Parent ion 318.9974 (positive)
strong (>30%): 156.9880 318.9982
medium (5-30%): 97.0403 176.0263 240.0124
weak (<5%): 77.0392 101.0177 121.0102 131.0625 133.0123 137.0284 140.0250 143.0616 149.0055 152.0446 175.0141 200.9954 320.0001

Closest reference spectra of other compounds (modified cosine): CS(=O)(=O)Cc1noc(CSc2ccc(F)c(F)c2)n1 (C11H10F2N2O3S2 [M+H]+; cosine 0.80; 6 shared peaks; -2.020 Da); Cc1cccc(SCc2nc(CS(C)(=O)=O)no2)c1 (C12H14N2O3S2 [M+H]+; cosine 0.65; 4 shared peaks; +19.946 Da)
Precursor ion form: [M+H]+
Molecular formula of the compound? C11H11ClN2O3S2
Which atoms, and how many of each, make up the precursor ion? C11H12ClN2O3S2+
How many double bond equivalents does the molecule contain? 7
Exam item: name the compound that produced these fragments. 5-{[(3-chlorophenyl)sulfanyl]methyl}-3-(methanesulfonylmethyl)-1,2,4-oxadiazole
Which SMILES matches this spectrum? c1(CS(C)(=O)=O)noc(CSc2cccc(Cl)c2)n1
Instrument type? Bruker timsTOF Pro 2
CE: 20/40/60 eV combined
Collision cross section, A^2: 162.4
